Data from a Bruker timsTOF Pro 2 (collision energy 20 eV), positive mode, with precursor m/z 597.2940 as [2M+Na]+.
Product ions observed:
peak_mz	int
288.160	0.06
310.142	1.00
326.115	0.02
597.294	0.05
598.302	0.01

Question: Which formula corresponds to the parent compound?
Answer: C17H21NO3
Question: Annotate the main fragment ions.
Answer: 310.142 C17H21NNaO3+
